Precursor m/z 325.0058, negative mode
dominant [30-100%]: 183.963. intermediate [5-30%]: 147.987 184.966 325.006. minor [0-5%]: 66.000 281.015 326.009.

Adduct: [M-H]-
Candidate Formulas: C13H11ClN2O4S (+0.8 ppm), C6H17Cl2N4O3PS (-1.6 ppm), C8H6ClF3N6O3 (-3.4 ppm), C16H10ClF3S (-4.0 ppm), C14H12ClFN2S2 (+5.0 ppm); 113 CHNOPSFCl formulas within 10 ppm
Formula: C13H11ClN2O4S
Rdbe: 9
Smiles: O=C(O)C1CCN(C(=O)c2cc(-c3ccc(Cl)s3)on2)C1
Name: 1-[5-(5-chlorothiophen-2-yl)-1,2-oxazole-3-carbonyl]pyrrolidine-3-carboxylic acid
Instrument: Bruker timsTOF Pro 2
Collision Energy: 20 eV
Ccs: 175.6
